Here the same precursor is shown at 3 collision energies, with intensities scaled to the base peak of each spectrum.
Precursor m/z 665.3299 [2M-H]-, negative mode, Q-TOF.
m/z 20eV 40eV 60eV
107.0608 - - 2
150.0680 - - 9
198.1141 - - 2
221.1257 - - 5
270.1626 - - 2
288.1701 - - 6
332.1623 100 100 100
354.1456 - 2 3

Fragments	332.1623 C17H22N3O4-
Formula	C17H23N3O4
Smiles	O=C(O)C1CCC(C2CCN(C(=O)c3cc(C4CC4)[nH]n3)CC2)O1
Name	(2R,5S)-5-[1-(5-cyclopropyl-1H-pyrazole-3-carbonyl)piperidin-4-yl]oxolane-2-carboxylic acid
